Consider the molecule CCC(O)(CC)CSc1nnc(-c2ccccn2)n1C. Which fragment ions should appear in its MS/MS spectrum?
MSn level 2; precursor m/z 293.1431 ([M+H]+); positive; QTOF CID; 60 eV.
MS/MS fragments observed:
Big peaks at m/z 78.035 [C5H4N+]; 105.046; 118.053; 119.061; 134.072; 193.055 [C8H9N4S+].
Mid-size peaks at m/z 92.050; 178.032.
Collision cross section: 166.0
